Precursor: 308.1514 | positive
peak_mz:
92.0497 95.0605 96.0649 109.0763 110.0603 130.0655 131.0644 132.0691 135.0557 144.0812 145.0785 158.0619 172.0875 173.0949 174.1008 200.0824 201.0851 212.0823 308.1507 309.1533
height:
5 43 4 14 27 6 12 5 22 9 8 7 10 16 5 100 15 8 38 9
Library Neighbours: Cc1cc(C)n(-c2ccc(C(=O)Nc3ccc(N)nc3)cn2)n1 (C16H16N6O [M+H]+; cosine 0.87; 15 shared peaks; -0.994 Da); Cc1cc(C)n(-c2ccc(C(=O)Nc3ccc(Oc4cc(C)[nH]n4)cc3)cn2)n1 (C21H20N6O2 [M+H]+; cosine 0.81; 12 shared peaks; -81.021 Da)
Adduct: [M+H]+
Candidate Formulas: C17H17N5O (+2.6 ppm), C13H22FNO6 (+3.3 ppm), C14H27ClNO2P (-8.7 ppm); 24 CHNOPSFCl formulas within 10 ppm
Formula: C17H17N5O
Precursor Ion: C17H18N5O+
Rdbe: 12
Smiles: Cc1ccc(NC(=O)c2ccc(-n3nc(C)cc3C)nc2)cn1
Instrument: Bruker timsTOF Pro 2
Collision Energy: 40 eV
Ccs: 184.4
